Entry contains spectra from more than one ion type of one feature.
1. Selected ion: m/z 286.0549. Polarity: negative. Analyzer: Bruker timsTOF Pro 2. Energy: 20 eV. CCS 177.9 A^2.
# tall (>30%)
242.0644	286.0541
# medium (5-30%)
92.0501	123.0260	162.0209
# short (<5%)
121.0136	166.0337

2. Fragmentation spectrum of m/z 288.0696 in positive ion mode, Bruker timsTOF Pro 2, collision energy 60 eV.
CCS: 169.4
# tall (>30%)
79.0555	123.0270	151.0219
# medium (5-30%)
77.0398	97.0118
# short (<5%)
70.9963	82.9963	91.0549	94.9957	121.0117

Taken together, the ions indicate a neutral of 287.0622 from 286.0549 as [M-H]-, 287.0623 from 288.0696 as [M+H]+.
Q: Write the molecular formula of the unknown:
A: C15H13NO3S
Q: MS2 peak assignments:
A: from the [M-H]- precursor, 242.0644 C14H12NOS-; 166.0337 C8H8NOS-; 162.0209 C8H4NO3-; 123.0260 C7H7S-; 92.0501 C6H6N-
Q: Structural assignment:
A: O=C(O)c1cccc(NC(=O)c2cc3c(s2)CCC3)c1
Q: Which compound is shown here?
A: 3-{4H,5H,6H-cyclopenta[b]thiophene-2-amido}benzoic acid
